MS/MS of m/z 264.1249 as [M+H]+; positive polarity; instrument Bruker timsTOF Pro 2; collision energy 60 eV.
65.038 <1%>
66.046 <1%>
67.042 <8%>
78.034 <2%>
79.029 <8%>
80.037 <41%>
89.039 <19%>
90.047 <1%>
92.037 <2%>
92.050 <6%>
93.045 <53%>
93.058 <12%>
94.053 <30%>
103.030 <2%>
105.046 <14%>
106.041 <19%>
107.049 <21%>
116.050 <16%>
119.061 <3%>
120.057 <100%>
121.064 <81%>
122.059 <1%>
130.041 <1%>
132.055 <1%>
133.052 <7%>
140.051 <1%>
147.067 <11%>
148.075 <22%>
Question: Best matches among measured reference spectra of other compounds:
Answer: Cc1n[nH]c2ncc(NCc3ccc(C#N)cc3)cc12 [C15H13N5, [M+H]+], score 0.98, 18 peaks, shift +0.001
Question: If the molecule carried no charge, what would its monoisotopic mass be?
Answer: 263.1171
Question: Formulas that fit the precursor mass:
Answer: C15H13N5 (+2.0 ppm), C12H19F2NOS (+7.9 ppm), C10H19FN3O2P (-8.6 ppm); 13 CHNOPSFCl formulas within 10 ppm
Question: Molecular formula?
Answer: C15H13N5
Question: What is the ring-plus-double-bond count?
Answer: 12
Question: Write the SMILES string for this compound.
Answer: c1c(C#N)cccc1CNc1cnc2[nH]nc(C)c2c1
Question: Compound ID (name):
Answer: 3-[({3-methyl-1H-pyrazolo[3,4-b]pyridin-5-yl}amino)methyl]benzonitrile
